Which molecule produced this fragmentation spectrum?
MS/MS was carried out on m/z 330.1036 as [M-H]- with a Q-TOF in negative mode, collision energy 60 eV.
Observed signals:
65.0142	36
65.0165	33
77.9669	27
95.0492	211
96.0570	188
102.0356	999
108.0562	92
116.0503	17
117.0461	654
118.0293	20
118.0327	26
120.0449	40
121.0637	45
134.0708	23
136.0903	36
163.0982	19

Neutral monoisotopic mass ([M-H]-): 330.1036 + 1.0073 = 331.1109 Da
For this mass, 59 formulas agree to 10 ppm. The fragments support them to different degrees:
C12H18FN5O3S -1.7 ppm, 100%
C15H17N5O2S +1.8 ppm, 100%
C14H19ClFN3O3 +3.0 ppm, 100%
C13H22N3O3PS -3.2 ppm, 100%
Rather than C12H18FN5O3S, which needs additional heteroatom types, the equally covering C15H17N5O2S is selected (+1.8 ppm, RDBE 10).
Fragment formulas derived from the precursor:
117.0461 C7H5N2-, loss of C8H11N3O2S
108.0562 C5H6N3-, loss of C10H10N2O2S
102.0356 C7H4N-, loss of C8H12N4O2S
96.0570 C4H6N3-, loss of C11H10N2O2S
65.0142 C3HN2-, loss of C12H15N3O2S
Putative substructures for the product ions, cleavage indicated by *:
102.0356 *c1ccccc1C#N
96.0570 *C(*)c1n[nH]c(C)n1
We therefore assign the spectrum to Cc1nc(C2CCCN(S(=O)(=O)c3ccccc3C#N)C2)n[nH]1, a compound of formula C15H17N5O2S.
